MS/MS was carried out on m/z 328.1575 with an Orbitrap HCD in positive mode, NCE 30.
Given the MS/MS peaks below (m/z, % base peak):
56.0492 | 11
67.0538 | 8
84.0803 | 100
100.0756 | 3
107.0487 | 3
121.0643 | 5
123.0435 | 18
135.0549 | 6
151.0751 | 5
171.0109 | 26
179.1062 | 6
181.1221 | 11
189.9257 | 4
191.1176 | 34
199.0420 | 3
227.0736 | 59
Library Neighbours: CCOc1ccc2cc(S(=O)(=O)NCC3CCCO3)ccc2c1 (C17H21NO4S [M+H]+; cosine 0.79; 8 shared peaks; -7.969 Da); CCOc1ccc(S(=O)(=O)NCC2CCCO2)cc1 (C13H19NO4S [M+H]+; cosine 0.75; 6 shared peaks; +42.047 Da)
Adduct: [M+H]+
Candidate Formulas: C14H27F2NOS2 (0.0 ppm), C16H25NO4S (-0.6 ppm), C10H26N5O3PS (+2.5 ppm), C17H21N5S (-4.7 ppm), C11H20F3N5O3 (-4.9 ppm); 18 CHNOPSFCl formulas within 5 ppm
Formula: C16H25NO4S
Smiles: CCCCOc1ccc(S(=O)(=O)NCC2CCCO2)cc1C
